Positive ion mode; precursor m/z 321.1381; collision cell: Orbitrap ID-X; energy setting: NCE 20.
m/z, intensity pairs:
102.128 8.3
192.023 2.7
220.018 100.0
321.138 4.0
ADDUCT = [M+H]+
NEUTRAL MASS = 320.1307
CANDIDATE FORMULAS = C9H19F3N4O5 (+0.2 ppm), C15H20N4O2S (+0.4 ppm), C15H17F5N2 (-1.1 ppm), C12H21FN4O3S (-3.2 ppm), C8H23ClFN6O2P (+4.9 ppm); 24 CHNOPSFCl formulas within 5 ppm
FORMULA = C15H20N4O2S
PRECURSOR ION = C15H21N4O2S+
GROUPS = amide; thioether; pyridine
SMILES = CC(C)N(C(=O)CSc1nc(=O)n2ccccc2n1)C(C)C
